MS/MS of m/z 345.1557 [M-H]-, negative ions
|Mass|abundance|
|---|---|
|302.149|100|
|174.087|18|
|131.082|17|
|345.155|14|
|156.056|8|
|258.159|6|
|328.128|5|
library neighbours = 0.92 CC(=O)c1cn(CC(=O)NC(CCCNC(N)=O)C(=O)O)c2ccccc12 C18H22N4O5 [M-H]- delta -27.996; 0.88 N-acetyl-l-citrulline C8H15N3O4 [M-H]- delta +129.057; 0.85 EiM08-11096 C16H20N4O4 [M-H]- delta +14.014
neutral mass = 346.1641
formula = C17H22N4O4
smiles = n1(CC(=O)NC(CCCNC(N)=O)C(=O)O)ccc2c(C)cccc21
instrument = Orbitrap ID-X
collision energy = 20% (normalized)
